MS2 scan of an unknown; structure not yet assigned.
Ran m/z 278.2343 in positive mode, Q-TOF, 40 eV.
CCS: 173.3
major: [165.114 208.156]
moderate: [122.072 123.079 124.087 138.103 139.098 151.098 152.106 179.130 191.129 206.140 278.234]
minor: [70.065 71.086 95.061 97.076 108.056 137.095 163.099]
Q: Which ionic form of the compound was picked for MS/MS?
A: [M+H]+
Q: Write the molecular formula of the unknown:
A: C15H27N5
Q: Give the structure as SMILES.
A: c1cnc(N(C)C)nc1N1CCN(C(C)(C)CC)CC1
